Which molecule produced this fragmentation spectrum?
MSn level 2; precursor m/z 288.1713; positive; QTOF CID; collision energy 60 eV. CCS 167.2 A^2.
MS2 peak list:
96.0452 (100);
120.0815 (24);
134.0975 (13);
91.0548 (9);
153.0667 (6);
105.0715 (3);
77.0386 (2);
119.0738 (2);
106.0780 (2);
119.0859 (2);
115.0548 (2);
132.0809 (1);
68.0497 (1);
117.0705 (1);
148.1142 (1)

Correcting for [M+H]+, the parent compound comes out at 288.1713 - 1.0073 = 287.1640 Da.
Tolerance 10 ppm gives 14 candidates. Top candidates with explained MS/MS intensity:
C13H22FN3O3 -1.7 ppm, 98%
C16H21N3O2 +2.3 ppm, 98%
C9H18FN9O +7.6 ppm, 96%
C13H25N3O2S -9.5 ppm, 95%
Result: C16H21N3O2 (+2.3 ppm, RDBE 8). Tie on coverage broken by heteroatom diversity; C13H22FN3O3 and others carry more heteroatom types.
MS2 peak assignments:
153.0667 C7H9N2O2+, loss of C9H13N
134.0975 C9H12N+, loss of C7H10N2O2
120.0815 C8H10N+, loss of C8H12N2O2
105.0715 C8H9+, loss of C8H13N3O2
91.0548 C7H7+, loss of C9H15N3O2
Rough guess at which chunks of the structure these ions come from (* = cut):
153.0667 *Cc1cn(C)c(=O)n(C)c1=O
134.0975 *N(C)c1ccc(C)cc1C
105.0715 *c1ccc(C)cc1C
Hence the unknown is Cc1ccc(N(C)Cc2cn(C)c(=O)n(C)c2=O)c(C)c1, corresponding to C16H21N3O2.
